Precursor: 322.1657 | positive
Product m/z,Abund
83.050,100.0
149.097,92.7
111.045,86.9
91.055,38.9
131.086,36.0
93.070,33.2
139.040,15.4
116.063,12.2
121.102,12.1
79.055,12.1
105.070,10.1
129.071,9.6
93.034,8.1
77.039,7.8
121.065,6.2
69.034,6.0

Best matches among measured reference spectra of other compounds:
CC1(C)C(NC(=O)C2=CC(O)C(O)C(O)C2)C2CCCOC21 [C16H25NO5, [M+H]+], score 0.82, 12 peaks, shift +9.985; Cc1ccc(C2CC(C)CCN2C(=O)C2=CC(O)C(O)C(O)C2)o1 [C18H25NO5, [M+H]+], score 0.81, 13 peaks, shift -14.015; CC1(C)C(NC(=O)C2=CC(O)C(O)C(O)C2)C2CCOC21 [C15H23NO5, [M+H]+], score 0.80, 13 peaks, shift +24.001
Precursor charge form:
[M+H]+
Based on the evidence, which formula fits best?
C17H23NO5
Precursor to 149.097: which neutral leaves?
C7H11NO4
Which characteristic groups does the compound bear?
amide, alcohol, pyrrolidine, furan
Identify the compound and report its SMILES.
CCc1ccc(C2CCCN2C(=O)C2=CC(O)C(O)C(O)C2)o1
Which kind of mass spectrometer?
Bruker timsTOF Pro 2
Which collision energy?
40 eV
Collision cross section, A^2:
174.1
